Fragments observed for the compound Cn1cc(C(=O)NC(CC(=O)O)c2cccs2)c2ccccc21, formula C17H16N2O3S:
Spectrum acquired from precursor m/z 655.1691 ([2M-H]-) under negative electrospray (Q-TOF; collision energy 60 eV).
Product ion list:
130.0658 2 C9H8N-
153.0012 4 C7H5O2S-
173.0718 100 C10H9N2O-
211.0880 4 C13H11N2O-
249.1034 7
283.0917 10 C16H15N2OS-
